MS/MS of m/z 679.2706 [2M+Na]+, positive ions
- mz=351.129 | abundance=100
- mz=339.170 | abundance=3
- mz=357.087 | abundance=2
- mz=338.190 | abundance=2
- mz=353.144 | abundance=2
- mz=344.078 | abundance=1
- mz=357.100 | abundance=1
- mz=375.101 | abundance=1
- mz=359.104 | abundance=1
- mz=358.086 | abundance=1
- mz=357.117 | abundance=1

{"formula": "C16H19F3N2O2", "instrument": "Bruker timsTOF Pro 2", "collision_energy": "40 eV", "ccs": "235.0"}
